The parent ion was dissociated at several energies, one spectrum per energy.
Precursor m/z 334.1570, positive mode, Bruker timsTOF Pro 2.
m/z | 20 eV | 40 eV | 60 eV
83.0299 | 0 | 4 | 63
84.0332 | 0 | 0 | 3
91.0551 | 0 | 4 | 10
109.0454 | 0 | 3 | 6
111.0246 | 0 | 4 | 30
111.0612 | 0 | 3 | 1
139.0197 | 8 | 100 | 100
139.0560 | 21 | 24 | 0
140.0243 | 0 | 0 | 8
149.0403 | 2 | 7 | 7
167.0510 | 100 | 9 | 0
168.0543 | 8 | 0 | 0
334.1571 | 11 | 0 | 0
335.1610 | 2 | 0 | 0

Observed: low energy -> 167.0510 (C9H8FO2+) base peak; high energy -> 139.0197 (C7H4FO2+) base peak.
Question: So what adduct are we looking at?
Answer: [M+H]+
Question: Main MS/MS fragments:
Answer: 167.0510 C9H8FO2+, 139.0560 C8H8FO+, 139.0197 C7H4FO2+, 111.0246 C6H4FO+, 83.0299 C5H4F+
Question: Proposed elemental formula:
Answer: C17H20FN3O3
Question: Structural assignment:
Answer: c1ccc(F)c(OCC)c1C(=O)Nc1cc(C2CCOCC2)[nH]n1
Question: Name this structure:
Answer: 2-ethoxy-3-fluoro-N-[5-(oxan-4-yl)-1H-pyrazol-3-yl]benzamide
